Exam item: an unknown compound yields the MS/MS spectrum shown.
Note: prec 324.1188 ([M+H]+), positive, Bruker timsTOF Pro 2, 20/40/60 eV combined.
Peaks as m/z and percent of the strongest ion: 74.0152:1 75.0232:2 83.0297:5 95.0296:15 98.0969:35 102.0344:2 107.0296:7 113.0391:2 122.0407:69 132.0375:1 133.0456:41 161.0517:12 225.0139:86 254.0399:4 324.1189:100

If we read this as [M+H]+, the neutral should be 324.1188 - 1.0073 = 323.1115 Da.
Elemental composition C15H18FN3O2S (+3.6 ppm, RDBE 8), picked from 57 formulas within 10 ppm.
Main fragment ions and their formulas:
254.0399 C10H9FN3O2S+, loss of C5H10
225.0139 C9H6FN2O2S+, loss of C6H13N
161.0517 C9H6FN2+, loss of C6H13NO2S
98.0969 C6H12N+, loss of C9H7FN2O2S
95.0296 C6H4F+, loss of C9H15N3O2S
Q: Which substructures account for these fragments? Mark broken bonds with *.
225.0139 *S(=O)(=O)c1cnn(-c2ccccc2F)c1
161.0517 *c1cnn(-c2ccccc2F)c1
98.0969 *N1CCC(CC)C1
95.0296 *c1ccccc1F
Assigned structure CCC1CCN(S(=O)(=O)c2cnn(-c3ccccc3F)c2)C1; molecular formula C15H18FN3O2S.
